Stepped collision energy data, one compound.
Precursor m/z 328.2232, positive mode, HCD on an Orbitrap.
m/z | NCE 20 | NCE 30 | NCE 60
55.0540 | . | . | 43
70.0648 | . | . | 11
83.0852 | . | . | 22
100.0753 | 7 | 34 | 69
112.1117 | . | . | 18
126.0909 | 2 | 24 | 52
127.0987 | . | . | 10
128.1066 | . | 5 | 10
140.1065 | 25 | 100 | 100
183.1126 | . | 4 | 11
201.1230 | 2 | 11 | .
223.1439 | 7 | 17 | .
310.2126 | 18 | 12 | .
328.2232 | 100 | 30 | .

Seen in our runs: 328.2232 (C16H30N3O4+) tops the low-energy scan, 140.1065 (C8H14NO+) tops the high-energy scan.
{"adduct": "[M+H]+", "fragments": "310.2126 C16H28N3O3+; 223.1439 C12H19N2O2+; 201.1230 C9H17N2O3+; 183.1126 C9H15N2O2+; 140.1065 C8H14NO+; 128.1066 C7H14NO+; 127.0987 C7H13NO+; 126.0909 C7H12NO+", "formula": "C16H29N3O4", "smiles": "C1CN(C(=O)C(=O)NCC(C)(O)CN2CCOCC2)CCC1C"}
